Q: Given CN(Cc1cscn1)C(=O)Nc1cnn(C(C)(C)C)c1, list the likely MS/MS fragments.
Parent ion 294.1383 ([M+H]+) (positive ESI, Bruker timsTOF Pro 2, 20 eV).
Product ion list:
tall (30-100%) at m/z 129.049 [C5H9N2S+].
medium (5-30%) at m/z 98.006 [C4H4NS+].
short (0-5%) at m/z 110.035 [C4H4N3O+] 155.028 [C6H7N2OS+] 238.076 [C9H12N5OS+].
CCS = 173.2
